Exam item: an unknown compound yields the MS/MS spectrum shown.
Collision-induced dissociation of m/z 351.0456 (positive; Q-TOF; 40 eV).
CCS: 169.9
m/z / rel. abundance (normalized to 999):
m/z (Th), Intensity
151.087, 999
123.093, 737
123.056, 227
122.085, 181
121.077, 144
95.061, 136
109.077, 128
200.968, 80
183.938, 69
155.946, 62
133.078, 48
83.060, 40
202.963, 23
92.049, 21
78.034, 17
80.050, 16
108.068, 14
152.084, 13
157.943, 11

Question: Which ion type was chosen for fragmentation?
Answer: [M+H]+
Question: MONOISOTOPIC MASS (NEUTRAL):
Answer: 350.0378
Question: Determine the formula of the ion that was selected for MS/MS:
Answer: C14H16BrN4O2+
Question: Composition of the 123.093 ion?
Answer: C7H11N2+
Question: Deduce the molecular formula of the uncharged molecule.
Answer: C14H15BrN4O2
Question: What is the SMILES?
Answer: Cc1c[nH]c(C2(NC(=O)c3ccncc3Br)CCOC2)n1
Question: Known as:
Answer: 3-bromo-N-[3-(4-methyl-1H-imidazol-2-yl)oxolan-3-yl]pyridine-4-carboxamide
